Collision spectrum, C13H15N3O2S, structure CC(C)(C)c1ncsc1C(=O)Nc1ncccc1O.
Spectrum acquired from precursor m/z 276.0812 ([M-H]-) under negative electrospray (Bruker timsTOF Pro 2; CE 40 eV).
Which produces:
[98.019,8%] [113.043,96%] [135.020,100%] [140.054,6%]
